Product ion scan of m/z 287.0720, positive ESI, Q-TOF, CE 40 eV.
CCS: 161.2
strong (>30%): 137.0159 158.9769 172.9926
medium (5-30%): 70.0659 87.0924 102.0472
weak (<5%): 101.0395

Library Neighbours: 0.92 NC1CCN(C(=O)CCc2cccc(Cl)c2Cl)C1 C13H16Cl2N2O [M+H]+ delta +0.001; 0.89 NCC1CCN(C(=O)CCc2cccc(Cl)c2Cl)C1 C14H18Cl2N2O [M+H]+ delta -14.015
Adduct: [M+H]+
Neutral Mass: 286.0640
Candidate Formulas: C9H11FN6O2S (-0.3 ppm), C13H16Cl2N2O (+2.6 ppm), C11H12ClFN4O2 (+5.0 ppm), C7H16FN4O3PS (-6.1 ppm), C9H8F2N6O3 (+7.4 ppm); 51 CHNOPSFCl formulas within 10 ppm
Formula: C13H16Cl2N2O
Precursor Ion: C13H17Cl2N2O+
Fragments: 172.9926 C8H7Cl2+; 158.9769 C7H5Cl2+; 137.0159 C8H6Cl+; 102.0472 C8H6+; 101.0395 C8H5+; 87.0924 C4H11N2+; 70.0659 C4H8N+
Smiles: NC1CCN(C(=O)CCc2ccc(Cl)cc2Cl)C1
